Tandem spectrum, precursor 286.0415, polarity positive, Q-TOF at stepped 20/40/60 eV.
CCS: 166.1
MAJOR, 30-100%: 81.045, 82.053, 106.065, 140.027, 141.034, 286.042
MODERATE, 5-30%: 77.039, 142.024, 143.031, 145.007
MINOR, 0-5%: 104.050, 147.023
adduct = [M+H]+
neutral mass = 285.0339
formula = C11H12ClN3O2S
fragments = 145.007 C4H5N2O2S+, 140.027 C7H7ClN+, 106.065 C7H8N+, 104.050 C7H6N+, 82.053 C4H6N2+, 81.045 C4H5N2+, 77.039 C6H5+
smiles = Cc1ccc(NS(=O)(=O)c2cnn(C)c2)cc1Cl
